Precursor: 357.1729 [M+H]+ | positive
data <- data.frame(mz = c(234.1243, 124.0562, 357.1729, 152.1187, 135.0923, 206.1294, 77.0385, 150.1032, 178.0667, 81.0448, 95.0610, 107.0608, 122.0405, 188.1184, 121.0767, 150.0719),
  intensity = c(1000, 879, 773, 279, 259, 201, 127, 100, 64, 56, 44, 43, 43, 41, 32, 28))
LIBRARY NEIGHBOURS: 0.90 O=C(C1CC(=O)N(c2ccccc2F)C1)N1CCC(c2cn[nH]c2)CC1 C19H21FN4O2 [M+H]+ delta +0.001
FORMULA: C19H21FN4O2
FRAGMENTS: 234.1243 C12H16N3O2+, 178.0667 C10H9FNO+, 152.1187 C8H14N3+, 124.0562 C7H7FN+, 122.0405 C7H5FN+, 107.0608 C6H7N2+, 81.0448 C4H5N2+, 77.0385 C6H5+
SMILES: C1CC(c2ccn[nH]2)CCN1C(=O)C1CC(=O)N(c2ccccc2F)C1
NAME: 1-(2-fluorophenyl)-4-[4-(1H-pyrazol-5-yl)piperidine-1-carbonyl]pyrrolidin-2-one
INSTRUMENT: Bruker timsTOF Pro 2
COLLISION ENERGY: stepped 20/40/60 eV
CCS: 176.6
